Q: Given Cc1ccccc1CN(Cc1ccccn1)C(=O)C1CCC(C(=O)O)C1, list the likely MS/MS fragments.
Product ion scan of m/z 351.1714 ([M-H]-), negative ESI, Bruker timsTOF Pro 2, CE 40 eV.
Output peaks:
msms = [
    (92.0506,1000,"C6H6N-"),
    (95.0497,70,"C6H7O-"),
    (105.0710,379,"C8H9-"),
    (111.0448,115,"C6H7O2-"),
    (118.0656,40,"C8H8N-"),
    (133.0408,65,"C7H5N2O-"),
    (138.0557,260,"C7H8NO2-"),
    (139.0381,76,"C7H7O3-"),
    (141.0541,53,"C7H9O3-"),
    (173.0835,39,"C11H11NO-"),
    (201.1040,110,"C12H13N2O-"),
    (203.1179,507,"C12H15N2O-"),
    (214.1233,138,"C14H16NO-"),
    (240.1006,58,"C15H14NO2-"),
    (245.1148,31),
    (246.1006,834,"C13H14N2O3-"),
    (247.1083,481,"C13H15N2O3-"),
    (258.1129,156,"C15H16NO3-"),
    (259.1223,37,"C18H15N2-"),
    (351.1719,54,"C21H23N2O3-")
]
Collision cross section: 190.1
